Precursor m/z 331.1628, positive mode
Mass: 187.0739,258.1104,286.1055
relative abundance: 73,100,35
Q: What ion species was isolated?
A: [M+H]+
Q: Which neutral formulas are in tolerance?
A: C16H21F3N2O2 (0.0 ppm), C14H18N8O2 (+0.8 ppm), C13H23ClN6O2 (-4.8 ppm), C14H29ClFO3P (+8.6 ppm); 43 CHNOPSFCl formulas within 10 ppm
Q: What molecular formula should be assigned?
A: C16H21F3N2O2
Q: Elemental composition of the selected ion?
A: C16H22F3N2O2+
Q: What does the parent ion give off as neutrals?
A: C2H7N (dimethylamine or ethylamine) to 286.1055
Q: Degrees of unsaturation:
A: 6
Q: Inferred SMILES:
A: CC(NC(=O)C(C)(C)c1cccc(C(F)(F)F)c1)C(=O)N(C)C
Q: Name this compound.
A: N-[1-(dimethylcarbamoyl)ethyl]-2-methyl-2-[3-(trifluoromethyl)phenyl]propanamide
Q: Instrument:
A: Bruker timsTOF Pro 2
Q: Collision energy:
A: 20 eV
Q: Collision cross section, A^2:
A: 174.8
